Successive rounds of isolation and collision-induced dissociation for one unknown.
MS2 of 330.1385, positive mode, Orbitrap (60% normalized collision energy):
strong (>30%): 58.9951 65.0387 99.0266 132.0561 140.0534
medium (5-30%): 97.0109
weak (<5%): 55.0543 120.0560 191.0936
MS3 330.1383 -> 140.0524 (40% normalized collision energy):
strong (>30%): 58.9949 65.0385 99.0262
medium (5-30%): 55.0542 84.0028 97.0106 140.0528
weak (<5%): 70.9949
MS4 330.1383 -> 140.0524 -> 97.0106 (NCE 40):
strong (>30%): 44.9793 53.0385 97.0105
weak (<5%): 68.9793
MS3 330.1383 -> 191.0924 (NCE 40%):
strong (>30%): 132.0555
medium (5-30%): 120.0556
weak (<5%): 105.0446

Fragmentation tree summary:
C16H20N5OS+ -(C9H10N4O)-> C7H10NS+ -(C2H5N)-> C5H5S+
C16H20N5OS+ -(C7H9NS)-> C9H11N4O+
1. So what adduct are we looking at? [M+H]+
2. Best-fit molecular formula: C16H19N5OS
3. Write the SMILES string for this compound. Cc1nc(C)c(C(C)N(C)C(=O)Cn2ncc3cccnc32)s1
